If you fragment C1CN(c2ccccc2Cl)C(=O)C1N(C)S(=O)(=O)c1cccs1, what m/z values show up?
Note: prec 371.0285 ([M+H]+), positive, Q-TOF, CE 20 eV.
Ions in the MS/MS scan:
# strong
140.0265 [C7H7ClN+] 287.0258 [C11H12ClN2O3S+] 371.0294 [C15H16ClN2O3S2+]
# medium
166.0426 [C9H9ClN+] 223.0639 [C11H12ClN2O+]
# weak
146.9572 [C4H3O2S2+] 194.0378 [C10H9ClNO+] 195.0444 204.0148 [C7H10NO2S2+] 207.0685 [C11H12ClN2+] 259.0310 [C10H12ClN2O2S+]
